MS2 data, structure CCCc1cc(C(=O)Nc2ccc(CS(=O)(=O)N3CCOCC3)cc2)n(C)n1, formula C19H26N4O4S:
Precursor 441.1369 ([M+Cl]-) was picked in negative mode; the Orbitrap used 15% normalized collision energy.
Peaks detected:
#1 150.0217 Th / 878
#2 341.1960 Th / 1000
#3 405.1579 Th / 266
